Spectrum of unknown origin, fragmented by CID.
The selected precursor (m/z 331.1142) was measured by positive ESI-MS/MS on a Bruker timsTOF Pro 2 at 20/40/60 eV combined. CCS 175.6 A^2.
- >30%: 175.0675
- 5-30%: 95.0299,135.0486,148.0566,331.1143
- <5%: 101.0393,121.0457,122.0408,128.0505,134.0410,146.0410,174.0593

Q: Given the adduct [M+H]+, what is the neutral mass? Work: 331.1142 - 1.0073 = 330.1069 Da.
Q: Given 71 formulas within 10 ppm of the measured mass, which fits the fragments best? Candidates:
C9H14F4N6O3 +1.7 ppm, 100%
C15H15FN6S +1.9 ppm, 100%
C7H11F5N10 -5.8 ppm, 100%
While C15H15FN6S and C7H11F5N10 explain an equal share of the peaks, the assignment goes to C15H15FN6S (+1.9 ppm, RDBE 11).
Reading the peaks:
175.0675 C10H8FN2+, loss of C5H8N4S
95.0299 C6H4F+, loss of C9H12N6S
Substructure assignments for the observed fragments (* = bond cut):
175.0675 *Cc1ccn(-c2ccc(F)cc2)n1
95.0299 *c1ccc(F)cc1
Identified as n1nc(N)n(CC=C)c1SCc1ccn(-c2ccc(F)cc2)n1 (molecular formula C15H15FN6S).
